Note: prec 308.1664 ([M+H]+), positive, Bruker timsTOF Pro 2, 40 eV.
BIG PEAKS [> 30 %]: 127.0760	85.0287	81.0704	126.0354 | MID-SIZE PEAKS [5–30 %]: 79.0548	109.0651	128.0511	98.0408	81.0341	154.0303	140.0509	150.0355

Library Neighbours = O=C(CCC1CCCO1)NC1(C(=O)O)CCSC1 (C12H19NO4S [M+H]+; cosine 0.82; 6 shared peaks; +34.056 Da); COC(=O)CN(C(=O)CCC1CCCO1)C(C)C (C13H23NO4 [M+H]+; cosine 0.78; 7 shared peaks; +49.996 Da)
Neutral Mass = 307.1584
Formula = C17H22FNO3
Precursor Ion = C17H23FNO3+
Fragments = 127.0760 C7H11O2+, 85.0287 C4H5O2+, 81.0704 C6H9+
Smiles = O=C(CCC1CCCO1)Nc1ccc(F)cc1OCC1CC1
